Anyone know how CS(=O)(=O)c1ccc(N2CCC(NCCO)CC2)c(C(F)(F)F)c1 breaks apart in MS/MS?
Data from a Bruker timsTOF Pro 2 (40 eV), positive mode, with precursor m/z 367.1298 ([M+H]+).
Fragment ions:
abundant: 306.077 [C13H15F3NO2S+] 252.031 [C9H9F3NO2S+] | less abundant: 227.092 232.025 308.076 250.015 [C9H7F3NO2S+] 278.046 [C11H11F3NO2S+] 173.045
